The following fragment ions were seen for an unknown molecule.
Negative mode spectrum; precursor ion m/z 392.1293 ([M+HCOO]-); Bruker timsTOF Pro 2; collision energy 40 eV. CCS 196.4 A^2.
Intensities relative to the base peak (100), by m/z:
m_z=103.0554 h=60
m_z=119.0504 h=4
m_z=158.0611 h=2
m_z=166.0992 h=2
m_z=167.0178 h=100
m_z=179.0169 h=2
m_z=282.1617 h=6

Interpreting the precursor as [M+HCOO]- gives M = 392.1293 - 44.9982, i.e. 347.1311 Da.
Accurate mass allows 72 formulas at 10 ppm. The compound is C17H21N3O3S (+2.1 ppm, 9 rings plus double bonds).
Given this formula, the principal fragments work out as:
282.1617 C17H20N3O-, loss of CH2O4S
167.0178 C8H7O2S-, loss of C10H15N3O3
103.0554 C8H7-, loss of C10H15N3O5S
Q: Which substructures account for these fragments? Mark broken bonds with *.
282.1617 *CC(CNC(=O)c1cn(C)nc1C(C)C)c1ccccc1*
167.0178 *C1CS(=O)(=O)c2ccccc21
Conclusion: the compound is CC(C)c1nn(C)cc1C(=O)NCC1CS(=O)(=O)c2ccccc21, formula C17H21N3O3S.
